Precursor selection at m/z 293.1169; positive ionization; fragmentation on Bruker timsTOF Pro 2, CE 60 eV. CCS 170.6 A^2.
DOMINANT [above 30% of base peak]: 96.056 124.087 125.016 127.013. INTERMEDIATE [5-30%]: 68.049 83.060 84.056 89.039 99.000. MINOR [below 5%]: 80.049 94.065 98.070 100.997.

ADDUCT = [M+H]+
NEUTRAL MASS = 292.1091
PRECURSOR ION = C14H18ClN4O+
FRAGMENTS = 125.016 C7H6Cl+; 124.087 C6H10N3+; 96.056 C4H6N3+
DIAGNOSTIC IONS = 125.016 = chlorobenzyl
FORMULA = C14H17ClN4O
RDBE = 8
GROUPS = amide; benzene ring; aryl chloride
SMILES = CCC(NC(=O)Cc1cccc(Cl)c1)c1nc(C)n[nH]1
